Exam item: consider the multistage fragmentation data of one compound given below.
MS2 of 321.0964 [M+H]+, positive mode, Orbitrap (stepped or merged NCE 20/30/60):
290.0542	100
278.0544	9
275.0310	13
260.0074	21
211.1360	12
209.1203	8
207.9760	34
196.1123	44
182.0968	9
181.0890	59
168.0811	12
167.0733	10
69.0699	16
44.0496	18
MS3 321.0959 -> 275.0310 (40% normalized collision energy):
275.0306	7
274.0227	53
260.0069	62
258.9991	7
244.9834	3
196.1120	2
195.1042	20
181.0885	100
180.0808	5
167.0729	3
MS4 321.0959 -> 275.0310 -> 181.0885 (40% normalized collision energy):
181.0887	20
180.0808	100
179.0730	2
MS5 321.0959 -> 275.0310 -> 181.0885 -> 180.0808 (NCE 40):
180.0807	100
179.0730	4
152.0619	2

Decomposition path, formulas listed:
C16H22BrN2+ -(C2H8N)-> C14H14BrN+ -(CH3Br)-> C13H11N+ -(H)-> C13H10N+
- What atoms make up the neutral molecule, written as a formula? C16H21BrN2
- Identify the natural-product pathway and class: Alkaloids / Tryptophan alkaloids / Simple indole alkaloids
- Connectivity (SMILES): c1(C(C)(C)C=C)[nH]c2cc(Br)ccc2c1CCNC
- What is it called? desformylflustrabromine
